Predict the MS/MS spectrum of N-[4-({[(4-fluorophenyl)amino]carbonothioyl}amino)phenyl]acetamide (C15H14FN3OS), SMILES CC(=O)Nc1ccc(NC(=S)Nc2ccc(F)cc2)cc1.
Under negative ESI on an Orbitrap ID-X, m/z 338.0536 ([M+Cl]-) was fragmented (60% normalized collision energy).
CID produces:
Abundant: 131.0481, 158.0351, 173.0585, 268.0880
Less abundant: 149.0711, 226.0776
Low abundance: 106.0529, 225.0698, 268.0561
